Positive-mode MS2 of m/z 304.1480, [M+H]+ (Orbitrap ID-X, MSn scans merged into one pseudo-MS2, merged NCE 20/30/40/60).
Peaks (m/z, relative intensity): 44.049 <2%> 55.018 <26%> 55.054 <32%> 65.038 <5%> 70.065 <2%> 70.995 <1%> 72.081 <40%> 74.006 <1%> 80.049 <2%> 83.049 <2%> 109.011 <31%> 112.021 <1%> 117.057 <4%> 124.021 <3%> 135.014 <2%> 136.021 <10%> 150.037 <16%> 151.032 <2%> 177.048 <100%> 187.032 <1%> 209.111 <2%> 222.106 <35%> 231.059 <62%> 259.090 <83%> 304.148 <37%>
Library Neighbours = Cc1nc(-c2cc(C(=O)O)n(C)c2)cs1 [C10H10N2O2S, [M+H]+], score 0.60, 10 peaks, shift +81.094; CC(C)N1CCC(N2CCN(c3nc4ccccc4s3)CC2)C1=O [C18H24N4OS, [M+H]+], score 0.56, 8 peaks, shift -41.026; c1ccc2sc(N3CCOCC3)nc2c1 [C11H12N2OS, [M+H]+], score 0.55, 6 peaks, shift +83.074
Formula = C16H21N3OS
Neutral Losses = C2H7N (dimethylamine or ethylamine) to 259.090
Smiles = CN(C)CCN(C(=O)C1CCC1)c1nc2ccccc2s1
